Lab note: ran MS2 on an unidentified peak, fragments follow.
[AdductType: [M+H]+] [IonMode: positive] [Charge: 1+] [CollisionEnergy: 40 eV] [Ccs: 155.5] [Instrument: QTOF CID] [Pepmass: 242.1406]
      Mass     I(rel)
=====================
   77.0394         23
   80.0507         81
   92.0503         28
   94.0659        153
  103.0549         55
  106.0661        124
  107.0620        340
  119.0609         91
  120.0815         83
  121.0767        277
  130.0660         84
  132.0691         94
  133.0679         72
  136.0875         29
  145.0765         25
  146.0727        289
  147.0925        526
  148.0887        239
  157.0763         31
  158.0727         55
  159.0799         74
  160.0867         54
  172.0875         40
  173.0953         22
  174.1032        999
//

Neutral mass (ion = [M+H]+): 242.1406 - 1.0073 = 241.1333 Da.
9 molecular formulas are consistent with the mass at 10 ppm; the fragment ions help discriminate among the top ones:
C10H16FN5O -2.3 ppm, 64%
C13H15N5 +2.4 ppm, 89%
C8H21FN3O2P -9.2 ppm, 36%
Of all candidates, C13H15N5 explains the product ions best (+2.4 ppm, RDBE 9).
Peak-by-peak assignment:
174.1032 C10H12N3+, loss of C3H4N2
148.0887 C8H10N3+, loss of C5H6N2
147.0925 C9H11N2+, loss of C4H5N3
146.0727 C8H8N3+, loss of C5H8N2
132.0691 C8H8N2+, loss of C5H8N3
121.0767 C7H9N2+, loss of C6H7N3
119.0609 C7H7N2+, loss of C6H9N3
107.0620 C6H7N2+, loss of C7H9N3
94.0659 C6H8N+, loss of C7H8N4
These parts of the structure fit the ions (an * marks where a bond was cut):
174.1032 *C1CN(c2ncnc3c2CCC3)C1
121.0767 *c1ncnc2c1CCC2
119.0609 *c1ncnc2c1CCC2
107.0620 *CC(C*)n1cccn1
The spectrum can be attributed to 1-(1-{5H,6H,7H-cyclopenta[d]pyrimidin-4-yl}azetidin-3-yl)-1H-pyrazole, C13H15N5, c1cnn(C2CN(c3ncnc4c3CCC4)C2)c1.
